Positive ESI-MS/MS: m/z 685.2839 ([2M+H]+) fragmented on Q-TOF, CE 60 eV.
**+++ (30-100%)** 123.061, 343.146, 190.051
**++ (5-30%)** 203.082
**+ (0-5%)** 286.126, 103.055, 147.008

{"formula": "C19H19FN2O3", "fragments": "343.146 C19H20FN2O3+, 203.082 C11H11N2O2+, 123.061 C8H8F+", "rdbe": "11", "groups": "amide, lactam, benzene ring, aryl fluoride", "smiles": "Cc1ccc(F)c(CN(C)C(=O)c2ccc3c(c2)C(=O)NCCO3)c1"}
